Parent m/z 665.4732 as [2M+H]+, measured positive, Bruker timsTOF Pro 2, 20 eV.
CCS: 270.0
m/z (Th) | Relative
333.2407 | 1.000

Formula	C17H28N6O
Fragments	333.2407 C17H29N6O+
